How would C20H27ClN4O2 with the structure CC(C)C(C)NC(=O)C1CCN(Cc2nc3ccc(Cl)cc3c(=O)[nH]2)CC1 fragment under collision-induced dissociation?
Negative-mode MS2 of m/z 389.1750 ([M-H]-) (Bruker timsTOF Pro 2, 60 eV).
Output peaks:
192.0094/100.0
208.0280/15.5 C9H7ClN3O-
220.0281/13.3 C10H7ClN3O-
218.0128/8.8 C10H5ClN3O-
179.0014/8.0 C8H4ClN2O-
171.0434/6.5
185.0590/5.9
191.0014/5.9 C9H4ClN2O-
149.9985/5.0 C7H3ClN2-
177.9937/4.2 C8H3ClN2O-
205.0171/3.5 C10H6ClN2O-
156.0329/2.9
302.0692/2.4 C15H13ClN3O2-
169.0283/2.3
206.0134/2.3 C9H5ClN3O-
232.0278/2.3 C11H7ClN3O-
